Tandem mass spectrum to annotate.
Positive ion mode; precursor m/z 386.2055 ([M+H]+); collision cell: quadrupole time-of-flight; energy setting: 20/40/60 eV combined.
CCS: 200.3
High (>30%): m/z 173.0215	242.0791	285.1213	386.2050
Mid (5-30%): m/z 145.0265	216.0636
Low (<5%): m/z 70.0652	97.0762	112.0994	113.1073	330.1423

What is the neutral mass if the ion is [M+H]+? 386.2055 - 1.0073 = 385.1982 Da.
Candidate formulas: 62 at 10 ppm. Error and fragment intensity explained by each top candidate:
C19H26F3N3O2 +1.3 ppm, 100%
C17H23N9O2 +2.0 ppm, 100%
C21H27N3O4 -5.0 ppm, 100%
C19H26F3N3O2 and C17H23N9O2 tie on the fragments. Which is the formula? C19H26F3N3O2 (+1.3 ppm, RDBE 7).
Fragment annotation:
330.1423 C15H19F3N3O2+, loss of butene (C4H8)
285.1213 C14H16F3N2O+, loss of C5H11NO
242.0791 C12H11F3NO+, loss of C7H16N2O
216.0636 C10H9F3NO+, loss of C9H18N2O
173.0215 C8H4F3O+, loss of C11H23N3O
145.0265 C7H4F3+, loss of C12H23N3O2
113.1073 C6H13N2+, loss of C13H14F3NO2
Structural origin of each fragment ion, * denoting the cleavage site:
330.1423 *NC(=O)C(C)N1CCN(C(=O)c2cccc(C(F)(F)F)c2)CC1
285.1213 *C(C)N1CCN(C(=O)c2cccc(C(F)(F)F)c2)CC1
242.0791 *CCN(CC*)C(=O)c1cccc(C(F)(F)F)c1
173.0215 *C(=O)c1cccc(C(F)(F)F)c1
Structure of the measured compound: N-tert-butyl-2-{4-[3-(trifluoromethyl)benzoyl]piperazin-1-yl}propanamide, C19H26F3N3O2, CC(C(=O)NC(C)(C)C)N1CCN(C(=O)c2cccc(C(F)(F)F)c2)CC1.
